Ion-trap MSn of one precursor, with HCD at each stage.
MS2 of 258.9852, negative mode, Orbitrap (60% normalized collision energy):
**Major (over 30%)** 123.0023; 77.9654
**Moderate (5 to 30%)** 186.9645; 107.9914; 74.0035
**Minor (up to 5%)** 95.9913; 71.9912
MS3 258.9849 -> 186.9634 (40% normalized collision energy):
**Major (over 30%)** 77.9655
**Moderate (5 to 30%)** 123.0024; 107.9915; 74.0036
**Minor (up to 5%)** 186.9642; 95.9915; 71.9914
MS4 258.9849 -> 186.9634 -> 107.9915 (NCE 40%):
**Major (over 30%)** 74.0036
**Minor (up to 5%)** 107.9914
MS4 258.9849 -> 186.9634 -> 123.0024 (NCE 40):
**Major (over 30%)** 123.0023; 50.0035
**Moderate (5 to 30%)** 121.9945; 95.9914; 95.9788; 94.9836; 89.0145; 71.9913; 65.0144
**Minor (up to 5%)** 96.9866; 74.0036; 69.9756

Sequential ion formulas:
C8H7N2O4S2- -(C3H4O2)-> C5H3N2O2S2- -(HNO2S)-> C5H2NS-
{"adduct": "[M-H]-", "formula": "C8H8N2O4S2", "smiles": "N#Cc1sccc1S(=O)(=O)NCCC(=O)O"}
